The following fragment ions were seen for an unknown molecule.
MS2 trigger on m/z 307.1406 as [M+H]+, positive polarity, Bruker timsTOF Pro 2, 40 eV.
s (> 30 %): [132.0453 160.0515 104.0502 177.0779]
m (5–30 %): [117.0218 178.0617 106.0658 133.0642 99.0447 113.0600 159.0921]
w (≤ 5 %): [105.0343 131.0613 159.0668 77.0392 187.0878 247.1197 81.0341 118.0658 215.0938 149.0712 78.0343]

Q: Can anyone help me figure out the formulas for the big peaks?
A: 177.0779 C8H9N4O+, 160.0515 C8H6N3O+, 159.0668 C8H7N4+, 113.0600 C6H9O2+, 105.0343 C7H5O+, 99.0447 C5H7O2+, 77.0392 C6H5+
Q: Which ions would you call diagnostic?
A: 105.0343 = benzoyl; 77.0392 = phenyl
Q: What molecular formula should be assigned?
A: C14H18N4O4
Q: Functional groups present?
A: carboxylic acid; amide; methoxy; benzene ring
Q: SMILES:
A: COCC(C)(CC(=O)O)NC(=O)c1ccc2c(c1)nnn2C
